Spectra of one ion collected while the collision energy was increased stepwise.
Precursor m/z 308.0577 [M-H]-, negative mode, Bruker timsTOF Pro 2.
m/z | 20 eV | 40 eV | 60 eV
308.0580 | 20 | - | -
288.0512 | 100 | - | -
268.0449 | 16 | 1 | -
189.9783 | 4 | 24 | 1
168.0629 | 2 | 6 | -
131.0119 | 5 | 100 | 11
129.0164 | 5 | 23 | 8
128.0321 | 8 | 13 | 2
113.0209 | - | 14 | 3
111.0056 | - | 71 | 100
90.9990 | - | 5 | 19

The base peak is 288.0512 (C12H12F2NO3S-) when the collision energy is low and 111.0056 (C6HF2-) when it is high.
Peak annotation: 288.0512 C12H12F2NO3S-, 268.0449 C12H11FNO3S-, 189.9783 C6H2F2NO2S-, 131.0119 C6H2F3-, 113.0209 C6H3F2-, 111.0056 C6HF2-, 90.9990 C6F-. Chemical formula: C12H14F3NO3S. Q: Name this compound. 2,4,6-trifluoro-N-{[(1R,2S)-2-hydroxycyclopentyl]methyl}benzene-1-sulfonamide. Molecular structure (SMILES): O=S(=O)(NCC1CCCC1O)c1c(F)cc(F)cc1F.
